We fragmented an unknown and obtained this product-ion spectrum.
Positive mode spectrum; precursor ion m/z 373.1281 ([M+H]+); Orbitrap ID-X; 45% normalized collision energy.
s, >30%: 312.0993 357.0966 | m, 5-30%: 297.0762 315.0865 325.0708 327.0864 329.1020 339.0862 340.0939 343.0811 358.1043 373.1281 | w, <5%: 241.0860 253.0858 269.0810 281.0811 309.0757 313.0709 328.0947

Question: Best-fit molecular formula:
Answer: C20H20O7
Question: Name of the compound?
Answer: Quercetin pentamethyl ether
Question: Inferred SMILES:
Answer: COc1cc(OC)c2c(=O)c(OC)c(-c3ccc(OC)c(OC)c3)oc2c1
Question: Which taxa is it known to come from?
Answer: Kaempferia parviflora, Melicope triphylla, Melicope subunifoliolata
